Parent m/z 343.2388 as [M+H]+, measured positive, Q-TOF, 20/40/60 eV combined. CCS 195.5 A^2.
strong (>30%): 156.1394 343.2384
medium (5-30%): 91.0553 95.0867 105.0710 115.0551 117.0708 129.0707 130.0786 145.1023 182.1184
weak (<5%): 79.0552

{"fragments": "156.1394 C9H18NO+; 145.1023 C11H13+; 105.0710 C8H9+", "formula": "C21H30N2O2", "groups": "methoxy; urea; benzene ring", "smiles": "COCC1(C2CCC2)CN(C(=O)NC2CC(c3ccccc3C)C2)C1"}
